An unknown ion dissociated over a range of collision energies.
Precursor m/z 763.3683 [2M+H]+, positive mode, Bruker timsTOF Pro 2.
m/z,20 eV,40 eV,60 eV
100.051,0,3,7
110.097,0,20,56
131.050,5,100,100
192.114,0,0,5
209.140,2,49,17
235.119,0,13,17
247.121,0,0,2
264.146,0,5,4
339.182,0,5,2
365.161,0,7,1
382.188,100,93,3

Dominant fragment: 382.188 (C20H24N5O3+) at low energy, 131.050 (C9H7O+) at high energy.
For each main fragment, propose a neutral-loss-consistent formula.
382.188 C20H24N5O3+; 235.119 C11H15N4O2+; 209.140 C10H17N4O+; 131.050 C9H7O+; 110.097 C7H12N+
Chemical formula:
C20H23N5O3
Write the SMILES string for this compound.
Cn1c(C2C(C3CC3)CCN2C(=O)NCc2cc3ccccc3o2)n[nH]c1=O
